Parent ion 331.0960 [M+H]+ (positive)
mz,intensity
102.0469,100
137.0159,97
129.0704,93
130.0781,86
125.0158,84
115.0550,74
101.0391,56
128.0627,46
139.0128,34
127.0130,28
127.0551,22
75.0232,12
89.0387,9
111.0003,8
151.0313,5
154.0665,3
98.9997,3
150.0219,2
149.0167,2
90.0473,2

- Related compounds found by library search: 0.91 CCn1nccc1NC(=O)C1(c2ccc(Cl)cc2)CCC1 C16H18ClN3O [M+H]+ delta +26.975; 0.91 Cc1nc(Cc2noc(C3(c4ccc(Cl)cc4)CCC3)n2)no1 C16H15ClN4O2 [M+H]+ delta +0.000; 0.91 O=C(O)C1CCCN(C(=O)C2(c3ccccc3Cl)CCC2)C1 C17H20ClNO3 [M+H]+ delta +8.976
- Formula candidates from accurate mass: C16H15ClN4O2 (+1.1 ppm), C17H18N2OS2 (+8.1 ppm), C8H16ClFN6O5 (+9.8 ppm); 84 CHNOPSFCl formulas within 10 ppm
- Determine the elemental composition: C16H15ClN4O2
- Label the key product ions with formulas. 137.0159 C8H6Cl+; 130.0781 C10H10+; 129.0704 C10H9+; 125.0158 C7H6Cl+; 102.0469 C8H6+
- how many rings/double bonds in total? 11
- Identify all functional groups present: benzene ring; aryl chloride
- Report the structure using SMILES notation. Cc1nc(Cc2noc(C3(c4cccc(Cl)c4)CCC3)n2)no1
- MS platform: Bruker timsTOF Pro 2
- CE: 60 eV
- Collision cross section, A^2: 172.4
